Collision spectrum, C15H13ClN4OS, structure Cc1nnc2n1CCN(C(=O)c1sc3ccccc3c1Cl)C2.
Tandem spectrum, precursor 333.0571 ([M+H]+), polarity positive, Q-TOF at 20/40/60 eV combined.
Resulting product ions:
(123.000 13%)
(132.003 7%)
(137.083 2%)
(166.972 40%)
(194.967 100%)
(333.058 96%)
Ion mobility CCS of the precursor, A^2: 176.0
